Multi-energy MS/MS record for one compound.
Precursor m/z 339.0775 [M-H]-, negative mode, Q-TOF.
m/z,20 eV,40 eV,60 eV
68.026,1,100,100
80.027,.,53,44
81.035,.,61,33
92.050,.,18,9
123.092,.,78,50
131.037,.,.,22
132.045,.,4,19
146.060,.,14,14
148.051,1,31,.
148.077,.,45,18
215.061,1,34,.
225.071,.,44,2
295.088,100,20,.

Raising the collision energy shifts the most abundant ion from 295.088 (C12H15N4O3S-) to 68.026 (C2H2N3-).
{"formula": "C13H16N4O5S", "smiles": "Cc1cc(S(=O)(=O)N2CCCC(n3ccnn3)C2)oc1C(=O)O"}
